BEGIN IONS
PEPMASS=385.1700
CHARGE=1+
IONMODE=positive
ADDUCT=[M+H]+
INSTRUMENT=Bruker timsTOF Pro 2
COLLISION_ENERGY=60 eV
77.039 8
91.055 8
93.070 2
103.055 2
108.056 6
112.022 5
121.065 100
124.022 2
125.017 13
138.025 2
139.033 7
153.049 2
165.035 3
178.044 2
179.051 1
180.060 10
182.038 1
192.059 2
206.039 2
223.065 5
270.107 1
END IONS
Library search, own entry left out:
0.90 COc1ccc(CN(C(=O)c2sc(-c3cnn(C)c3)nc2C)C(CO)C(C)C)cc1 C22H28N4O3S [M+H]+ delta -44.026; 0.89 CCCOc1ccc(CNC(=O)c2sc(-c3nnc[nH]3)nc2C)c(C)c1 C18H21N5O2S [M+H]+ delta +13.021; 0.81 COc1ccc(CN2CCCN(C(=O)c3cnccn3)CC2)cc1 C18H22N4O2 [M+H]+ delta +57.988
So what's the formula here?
C20H24N4O2S
Main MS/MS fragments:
223.065 C9H11N4OS+; 180.060 C8H10N3S+; 139.033 C6H7N2S+; 125.017 C5H5N2S+; 121.065 C8H9O+; 91.055 C7H7+; 77.039 C6H5+
Determine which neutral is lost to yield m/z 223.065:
C11H14O
What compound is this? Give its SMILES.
CCCOc1ccc(CNC(=O)c2sc(-c3cnn(C)c3)nc2C)c(C)c1
